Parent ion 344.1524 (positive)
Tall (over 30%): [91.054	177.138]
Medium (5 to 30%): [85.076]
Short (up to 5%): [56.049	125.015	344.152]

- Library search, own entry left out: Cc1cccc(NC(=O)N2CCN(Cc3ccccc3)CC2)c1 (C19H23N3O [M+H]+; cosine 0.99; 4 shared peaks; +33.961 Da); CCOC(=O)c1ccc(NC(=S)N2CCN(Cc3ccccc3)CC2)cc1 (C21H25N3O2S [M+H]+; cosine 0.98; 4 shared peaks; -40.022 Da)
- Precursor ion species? [M+H]+
- What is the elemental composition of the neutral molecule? C19H22ClN3O
- Annotated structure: O=C(NCc1ccc(Cl)cc1)N1CCN(Cc2ccccc2)CC1
- Which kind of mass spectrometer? Orbitrap ID-X
- Collision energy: stepped or merged NCE 15/20/60
